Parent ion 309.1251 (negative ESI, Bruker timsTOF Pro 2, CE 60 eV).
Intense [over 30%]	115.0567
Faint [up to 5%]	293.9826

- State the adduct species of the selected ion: [M-H]-
- Composition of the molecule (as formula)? C18H18N2O3
- Connectivity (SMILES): c12ccccc1C(NC(=O)c1cc(CC)ccn1)CC2C(=O)O
